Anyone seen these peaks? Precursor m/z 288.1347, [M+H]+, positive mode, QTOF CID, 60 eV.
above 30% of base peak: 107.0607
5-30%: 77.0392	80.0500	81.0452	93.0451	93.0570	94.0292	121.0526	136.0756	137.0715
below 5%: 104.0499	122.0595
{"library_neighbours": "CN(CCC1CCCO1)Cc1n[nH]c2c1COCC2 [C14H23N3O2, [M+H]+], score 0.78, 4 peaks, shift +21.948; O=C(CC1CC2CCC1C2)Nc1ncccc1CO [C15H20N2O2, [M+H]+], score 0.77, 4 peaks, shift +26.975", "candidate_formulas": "C15H17N3O3 (+1.5 ppm), C11H21F3NO2P (+4.3 ppm), C14H22ClNO3 (-4.9 ppm), C10H23FNO5P (-8.2 ppm), C8H22N3O6P (+9.8 ppm); 28 CHNOPSFCl formulas within 10 ppm", "formula": "C15H17N3O3", "precursor_ion": "C15H18N3O3+", "rdbe": "9", "groups": "amide, methoxy, benzene ring, pyrazole", "smiles": "COc1ccc(NC(=O)Cn2cc3c(n2)CCOC3)cc1"}
